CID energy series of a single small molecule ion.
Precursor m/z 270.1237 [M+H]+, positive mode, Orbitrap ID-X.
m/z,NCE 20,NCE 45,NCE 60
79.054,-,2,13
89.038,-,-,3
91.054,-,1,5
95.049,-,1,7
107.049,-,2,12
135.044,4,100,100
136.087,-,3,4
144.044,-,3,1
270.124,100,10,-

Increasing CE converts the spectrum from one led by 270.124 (C15H16N3O2+) to one led by 135.044 (C8H7O2+).
Key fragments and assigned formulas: 135.044 C8H7O2+, 107.049 C7H7O+, 79.054 C6H7+. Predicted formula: C15H15N3O2. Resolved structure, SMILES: c1nc2c(c(NCc3cccc(C(=O)O)c3)n1)CCC2.
